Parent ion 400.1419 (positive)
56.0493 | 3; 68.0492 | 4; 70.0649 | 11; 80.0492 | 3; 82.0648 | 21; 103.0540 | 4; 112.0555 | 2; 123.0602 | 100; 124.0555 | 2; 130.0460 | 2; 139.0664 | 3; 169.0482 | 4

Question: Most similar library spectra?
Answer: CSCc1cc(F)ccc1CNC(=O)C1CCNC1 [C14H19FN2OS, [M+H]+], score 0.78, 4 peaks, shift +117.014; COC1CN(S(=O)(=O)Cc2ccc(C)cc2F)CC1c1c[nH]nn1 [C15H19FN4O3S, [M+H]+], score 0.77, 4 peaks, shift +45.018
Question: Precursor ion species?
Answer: [M+H]+
Question: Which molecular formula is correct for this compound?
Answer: C17H20F3N5OS
Question: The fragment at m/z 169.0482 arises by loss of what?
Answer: C8H11F2N5O
Question: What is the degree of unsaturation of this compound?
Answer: 9
Question: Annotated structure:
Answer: CSCc1cc(F)ccc1CNC(=O)c1nnn(C2CCNC2)c1C(F)F
Question: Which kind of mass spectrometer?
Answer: Orbitrap ID-X
Question: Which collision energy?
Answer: 60% (normalized)
